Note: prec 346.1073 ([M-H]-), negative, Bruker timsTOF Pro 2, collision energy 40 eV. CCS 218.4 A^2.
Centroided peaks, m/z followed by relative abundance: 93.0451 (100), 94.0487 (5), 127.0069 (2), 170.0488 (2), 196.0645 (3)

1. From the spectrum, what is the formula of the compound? C16H18ClN5O2
2. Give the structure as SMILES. O=C(O)c1cnc(N2CCN(CCc3cnccn3)CC2)c(Cl)c1
